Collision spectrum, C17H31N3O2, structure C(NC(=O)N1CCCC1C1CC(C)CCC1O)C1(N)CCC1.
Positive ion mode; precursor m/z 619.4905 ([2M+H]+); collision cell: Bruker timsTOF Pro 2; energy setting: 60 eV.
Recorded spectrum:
[84.0812, 54] C5H10N+
[101.1092, 56] C5H13N2+
[127.0861, 161] C6H11N2O+
[128.0833, 92] C5H10N3O+
[166.1585, 147] C11H20N+
[184.1711, 999] C11H22NO+
[192.1406, 118]
[210.1487, 69] C12H20NO2+
[275.2113, 57] C17H27N2O+
Ion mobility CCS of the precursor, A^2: 258.6
